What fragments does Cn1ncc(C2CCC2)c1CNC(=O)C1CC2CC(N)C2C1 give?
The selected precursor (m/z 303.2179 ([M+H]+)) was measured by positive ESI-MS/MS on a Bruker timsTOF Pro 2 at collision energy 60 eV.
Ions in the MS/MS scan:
mz,intensity,formula
121.075,100,C7H9N2+
119.045,12,C6H5N3+
109.029,12,
